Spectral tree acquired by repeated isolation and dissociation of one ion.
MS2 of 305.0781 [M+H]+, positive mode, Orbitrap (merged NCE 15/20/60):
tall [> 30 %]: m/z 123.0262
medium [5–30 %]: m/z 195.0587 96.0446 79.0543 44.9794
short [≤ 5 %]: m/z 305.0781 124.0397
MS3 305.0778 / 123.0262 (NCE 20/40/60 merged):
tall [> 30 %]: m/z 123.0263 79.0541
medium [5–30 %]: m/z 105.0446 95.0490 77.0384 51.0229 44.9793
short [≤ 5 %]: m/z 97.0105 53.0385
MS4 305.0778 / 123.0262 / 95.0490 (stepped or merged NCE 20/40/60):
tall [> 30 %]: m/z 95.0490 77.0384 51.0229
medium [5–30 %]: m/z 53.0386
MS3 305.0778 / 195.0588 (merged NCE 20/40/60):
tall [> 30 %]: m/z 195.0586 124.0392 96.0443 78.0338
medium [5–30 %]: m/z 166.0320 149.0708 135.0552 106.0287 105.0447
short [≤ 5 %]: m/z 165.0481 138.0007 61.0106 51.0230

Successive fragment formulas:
C15H17N2OS2+, minus C8H10N2OS gives C7H7S+
C15H17N2OS2+, minus C6H6S gives C9H11N2OS+
FORMULA: C15H16N2OS2
SMILES: S1CCN(C(=O)c2ccccn2)CCC1c1cccs1
